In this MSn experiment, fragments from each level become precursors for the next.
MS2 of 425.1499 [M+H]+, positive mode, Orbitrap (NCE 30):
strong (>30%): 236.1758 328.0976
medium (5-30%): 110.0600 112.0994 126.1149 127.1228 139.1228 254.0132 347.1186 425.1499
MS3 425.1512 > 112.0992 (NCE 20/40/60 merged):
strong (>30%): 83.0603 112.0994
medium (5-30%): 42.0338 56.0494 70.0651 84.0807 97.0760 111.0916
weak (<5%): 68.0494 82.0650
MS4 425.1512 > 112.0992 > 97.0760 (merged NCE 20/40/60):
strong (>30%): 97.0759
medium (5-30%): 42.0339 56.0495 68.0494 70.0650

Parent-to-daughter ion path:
C20H27Cl2N4O2+ -(C14H15Cl2N2O2)-> C6H12N2+ -(CH3)-> C5H9N2+
Formula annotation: C20H26Cl2N4O2
Structure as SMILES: Cc1nc(CN2CCCN(C(C)C(=O)Nc3cccc(Cl)c3Cl)CC2)oc1C
